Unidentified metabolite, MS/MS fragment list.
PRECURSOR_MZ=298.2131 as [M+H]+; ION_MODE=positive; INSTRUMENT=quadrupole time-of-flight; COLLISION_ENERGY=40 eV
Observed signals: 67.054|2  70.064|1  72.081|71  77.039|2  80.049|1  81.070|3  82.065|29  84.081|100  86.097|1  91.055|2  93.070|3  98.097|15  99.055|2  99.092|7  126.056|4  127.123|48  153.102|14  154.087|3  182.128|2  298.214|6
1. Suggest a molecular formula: C15H27N3O3
2. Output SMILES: O=C(NCCC1(O)CCOCC1)N1CCN2CCC1CC2
